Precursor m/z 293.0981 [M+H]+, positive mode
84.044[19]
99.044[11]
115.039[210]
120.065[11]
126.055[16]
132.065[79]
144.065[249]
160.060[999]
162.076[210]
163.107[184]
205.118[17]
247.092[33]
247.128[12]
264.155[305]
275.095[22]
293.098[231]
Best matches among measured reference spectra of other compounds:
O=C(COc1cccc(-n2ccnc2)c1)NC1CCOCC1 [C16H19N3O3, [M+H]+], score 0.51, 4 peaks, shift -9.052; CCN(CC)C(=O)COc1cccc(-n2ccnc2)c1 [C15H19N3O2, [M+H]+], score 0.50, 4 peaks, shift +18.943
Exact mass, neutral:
292.0907
Deduce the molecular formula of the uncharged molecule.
C10H16N2O8
Which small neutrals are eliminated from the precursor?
CH2O2 (formic acid (or H2O + CO)) to 247.092
Class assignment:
Tetracarboxylic acids and derivatives
What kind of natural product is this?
Amino acids and Peptides > Small peptides
Propose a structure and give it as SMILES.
C(CN(CC(=O)O)CC(=O)O)N(CC(=O)O)CC(=O)O
Proper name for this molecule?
EDTA
MS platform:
Orbitrap ID-X
Collision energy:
15% (normalized)
